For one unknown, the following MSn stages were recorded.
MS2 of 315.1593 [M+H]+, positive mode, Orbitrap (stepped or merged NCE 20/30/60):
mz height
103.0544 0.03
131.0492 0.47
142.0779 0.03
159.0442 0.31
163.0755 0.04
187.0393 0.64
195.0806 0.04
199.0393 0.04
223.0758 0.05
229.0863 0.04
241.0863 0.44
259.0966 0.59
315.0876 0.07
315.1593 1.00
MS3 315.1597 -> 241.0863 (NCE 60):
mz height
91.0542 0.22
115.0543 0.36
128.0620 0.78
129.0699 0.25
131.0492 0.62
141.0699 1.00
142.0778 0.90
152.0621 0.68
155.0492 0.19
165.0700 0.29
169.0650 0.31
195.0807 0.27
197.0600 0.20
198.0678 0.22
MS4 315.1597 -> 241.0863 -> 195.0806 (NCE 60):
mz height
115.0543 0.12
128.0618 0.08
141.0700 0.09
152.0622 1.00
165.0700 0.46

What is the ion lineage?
C19H23O4+ -(C4H10O)-> C15H13O3+ -(CH2O2)-> C14H11O+
1. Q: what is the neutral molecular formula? C19H22O4
2. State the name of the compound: 2-(2-hydroxypropan-2-yl)-9-(3-methylbut-2-enyl)-2,3-dihydrofuro[3,2-g]chromen-7-one
3. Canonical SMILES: CC(C)=CCc1c2c(cc3ccc(=O)oc13)CC(C(C)(C)O)O2
